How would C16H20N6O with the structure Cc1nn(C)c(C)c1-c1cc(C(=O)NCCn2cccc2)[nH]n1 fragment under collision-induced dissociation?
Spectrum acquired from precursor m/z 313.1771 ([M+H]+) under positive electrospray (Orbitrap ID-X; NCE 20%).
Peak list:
big peaks (above 30% of base peak) at m/z 246.1349 [C12H16N5O+], 295.1669 [C16H19N6+], 313.1772 [C16H21N6O+].
mid-size peaks (5-30%) at m/z 203.0928 [C10H11N4O+].
